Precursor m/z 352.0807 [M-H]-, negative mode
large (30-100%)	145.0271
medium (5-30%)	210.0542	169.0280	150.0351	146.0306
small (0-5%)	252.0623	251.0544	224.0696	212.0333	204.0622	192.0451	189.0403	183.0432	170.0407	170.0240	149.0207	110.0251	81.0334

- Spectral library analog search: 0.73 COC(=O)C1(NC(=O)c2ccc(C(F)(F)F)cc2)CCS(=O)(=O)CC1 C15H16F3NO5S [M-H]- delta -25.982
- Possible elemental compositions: C17H14F3NO4 (+1.4 ppm), C12H21ClN3O5P (-7.8 ppm), C11H13FN9O2P (-9.7 ppm); 98 CHNOPSFCl formulas within 10 ppm
- Formula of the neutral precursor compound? C17H14F3NO4
- For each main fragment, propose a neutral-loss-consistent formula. 210.0542 C11H7F3N-; 169.0280 C9H4F3-; 145.0271 C7H4F3-
- What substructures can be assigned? carboxylic acid; amide; benzene ring; furan; trifluoromethyl
- Structure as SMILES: O=C(O)c1coc(C(=O)NC2(c3cccc(C(F)(F)F)c3)CCC2)c1
- Title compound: 5-({1-[3-(trifluoromethyl)phenyl]cyclobutyl}carbamoyl)furan-3-carboxylic acid
- MS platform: Bruker timsTOF Pro 2
- Which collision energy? 60 eV
- Collision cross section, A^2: 193.6
